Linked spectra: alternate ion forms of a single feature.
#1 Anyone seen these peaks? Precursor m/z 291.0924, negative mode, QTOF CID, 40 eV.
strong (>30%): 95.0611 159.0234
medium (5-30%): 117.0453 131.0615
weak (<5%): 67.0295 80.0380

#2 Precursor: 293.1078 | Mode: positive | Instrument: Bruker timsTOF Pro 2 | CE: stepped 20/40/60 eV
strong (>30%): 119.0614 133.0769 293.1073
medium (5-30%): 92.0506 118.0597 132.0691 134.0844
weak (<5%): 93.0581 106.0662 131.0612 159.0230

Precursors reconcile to 292.0997 from 291.0924 as [M-H]-, 292.1005 from 293.1078 as [M+H]+.
Formula: C13H16N4O2S
Fragments: from the [M-H]- precursor, 159.0234 C5H7N2O2S-; 131.0615 C8H7N2-; 117.0453 C7H5N2-; 95.0611 C5H7N2-
Smiles: CCn1cc(S(=O)(=O)Nc2cccnc2C2CC2)cn1
